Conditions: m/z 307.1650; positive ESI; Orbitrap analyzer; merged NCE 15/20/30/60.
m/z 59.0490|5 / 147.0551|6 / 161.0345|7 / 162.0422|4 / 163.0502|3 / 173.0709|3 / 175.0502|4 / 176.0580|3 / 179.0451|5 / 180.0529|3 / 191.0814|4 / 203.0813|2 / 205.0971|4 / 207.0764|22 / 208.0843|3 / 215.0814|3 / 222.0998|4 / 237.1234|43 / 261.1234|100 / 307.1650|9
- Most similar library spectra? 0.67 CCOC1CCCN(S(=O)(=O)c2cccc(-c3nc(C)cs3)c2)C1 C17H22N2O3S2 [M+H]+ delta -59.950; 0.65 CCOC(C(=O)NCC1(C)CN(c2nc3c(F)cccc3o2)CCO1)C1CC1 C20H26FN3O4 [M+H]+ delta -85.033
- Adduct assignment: [M+H]+
- Which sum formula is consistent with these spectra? C16H22N2O4
- Which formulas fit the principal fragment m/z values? 261.1234 C14H17N2O3+, 237.1234 C12H17N2O3+, 207.0764 C10H11N2O3+, 205.0971 C11H13N2O2+, 191.0814 C10H11N2O2+, 175.0502 C9H7N2O2+, 147.0551 C8H7N2O+, 59.0490 C3H7O+
- Elucidated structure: CCOC(=O)Nc1ccc2c(c1)N(CC)C(=O)C(C)(C)CO2
